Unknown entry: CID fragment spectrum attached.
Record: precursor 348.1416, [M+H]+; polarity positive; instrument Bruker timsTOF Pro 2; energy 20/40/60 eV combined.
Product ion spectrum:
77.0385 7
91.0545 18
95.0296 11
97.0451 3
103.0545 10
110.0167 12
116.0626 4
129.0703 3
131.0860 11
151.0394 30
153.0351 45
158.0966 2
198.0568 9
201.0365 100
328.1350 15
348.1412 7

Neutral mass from [M+H]+: 348.1416 - 1.0073 = 347.1343 Da.
formula_candidates=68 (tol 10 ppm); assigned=C19H19F2NO3; error=+2.9 ppm; rdbe=10
Fragment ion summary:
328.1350 C19H19FNO3+, loss of hydrogen fluoride (FH)
201.0365 C9H7F2O3+, loss of C10H13N
153.0351 C8H6FO2+, loss of C11H14FNO
151.0394 C8H7O3+, loss of C11H13F2N
91.0545 C7H7+, loss of C12H13F2NO3
Substructures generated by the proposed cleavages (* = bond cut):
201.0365 *C(=O)c1ccc(OC)cc1OC(F)F
151.0394 *Oc1cc(OC)ccc1C(*)=O
Verdict: COc1ccc(C(=O)NCC2(c3ccccc3)CC2)c(OC(F)F)c1 (formula C19H19F2NO3).
